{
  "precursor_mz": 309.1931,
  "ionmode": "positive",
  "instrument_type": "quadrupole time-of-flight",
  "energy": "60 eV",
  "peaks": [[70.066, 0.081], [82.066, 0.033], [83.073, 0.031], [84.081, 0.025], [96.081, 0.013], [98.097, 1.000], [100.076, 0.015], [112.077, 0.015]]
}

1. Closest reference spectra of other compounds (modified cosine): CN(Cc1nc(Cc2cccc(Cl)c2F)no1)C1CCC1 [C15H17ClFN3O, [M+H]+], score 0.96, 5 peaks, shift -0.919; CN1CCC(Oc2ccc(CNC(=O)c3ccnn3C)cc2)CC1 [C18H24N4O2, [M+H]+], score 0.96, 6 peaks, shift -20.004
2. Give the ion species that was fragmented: [M+H]+
3. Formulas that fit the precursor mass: C15H24N4O3 (+3.2 ppm), C13H26F2N4S (+3.9 ppm), C12H28N4O3S (-7.7 ppm); 15 CHNOPSFCl formulas within 10 ppm
4. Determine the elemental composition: C15H24N4O3
5. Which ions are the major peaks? 98.097 C6H12N+; 83.073 C5H9N+; 82.066 C5H8N+; 70.066 C4H8N+
6. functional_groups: amide; tertiary amine; morpholine
7. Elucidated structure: CCN(CC(=O)N1CCOC(C)C1c1nc(C)no1)C1CC1
